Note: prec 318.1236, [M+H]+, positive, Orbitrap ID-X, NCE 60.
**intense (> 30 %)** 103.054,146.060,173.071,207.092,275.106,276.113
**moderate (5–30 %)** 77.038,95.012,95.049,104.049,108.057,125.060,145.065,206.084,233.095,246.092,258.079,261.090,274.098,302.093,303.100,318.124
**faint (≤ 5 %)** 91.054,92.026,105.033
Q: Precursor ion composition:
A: C19H16N3O2+
Q: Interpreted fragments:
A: 303.100 C18H13N3O2+; 302.093 C18H12N3O2+; 276.113 C17H14N3O+; 274.098 C17H12N3O+; 108.057 C7H8O+; 105.033 C7H5O+; 95.049 C6H7O+; 77.038 C6H5+
Q: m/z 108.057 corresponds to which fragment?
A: C7H8O+
Q: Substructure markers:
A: 77.038 = phenyl
Q: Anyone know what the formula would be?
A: C19H15N3O2
Q: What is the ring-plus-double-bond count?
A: 14
Q: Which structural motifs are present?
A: methoxy, benzene ring, pyrazole, pyrimidine
Q: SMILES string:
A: COc1cccc(-c2cc3nc(-c4ccccc4)cc(=O)n3[nH]2)c1
